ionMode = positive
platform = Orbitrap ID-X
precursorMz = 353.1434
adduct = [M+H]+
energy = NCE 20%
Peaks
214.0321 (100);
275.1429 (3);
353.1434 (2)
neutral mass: 352.1358
candidate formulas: C19H20N4OS (+1.0 ppm), C9H18F2N10OS (+2.1 ppm), C18H25ClN2OS (-4.2 ppm); 41 CHNOPSFCl formulas within 5 ppm
formula: C19H20N4OS
fragments: 214.0321 C12H8NOS+
smiles: Cc1[nH]ncc1CCCNCc1ccc(-c2nc3ccccc3s2)o1
